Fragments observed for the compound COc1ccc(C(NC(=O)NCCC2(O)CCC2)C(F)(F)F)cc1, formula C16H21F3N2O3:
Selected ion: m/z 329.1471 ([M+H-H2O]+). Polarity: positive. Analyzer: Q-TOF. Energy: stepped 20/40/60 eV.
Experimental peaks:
mz: [109.0461, 121.0656, 124.0554, 135.0802, 139.0571, 178.0826, 189.0537, 249.0856, 254.0613, 329.1466]
intensity: [75, 81, 79, 105, 435, 120, 999, 109, 87, 726]
